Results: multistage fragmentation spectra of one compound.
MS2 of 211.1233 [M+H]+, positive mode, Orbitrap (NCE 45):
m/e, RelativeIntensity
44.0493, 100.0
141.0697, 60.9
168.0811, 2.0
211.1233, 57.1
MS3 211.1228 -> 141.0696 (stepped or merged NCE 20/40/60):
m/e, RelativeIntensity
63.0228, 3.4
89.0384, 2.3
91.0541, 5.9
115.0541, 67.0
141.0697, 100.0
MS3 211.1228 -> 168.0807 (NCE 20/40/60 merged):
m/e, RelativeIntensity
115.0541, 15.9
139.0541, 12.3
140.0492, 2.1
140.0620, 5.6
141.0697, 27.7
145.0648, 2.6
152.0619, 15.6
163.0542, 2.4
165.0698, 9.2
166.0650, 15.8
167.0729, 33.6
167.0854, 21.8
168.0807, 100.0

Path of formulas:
C14H15N2+ -(C3H6N2)-> C11H9+
C14H15N2+ -(C2H5N)-> C12H10N+
1. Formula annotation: C14H14N2
2. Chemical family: Benzenoids > Naphthalenes
3. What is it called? naphazoline
4. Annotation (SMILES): c1ccc2c(CC3=NCCN3)cccc2c1
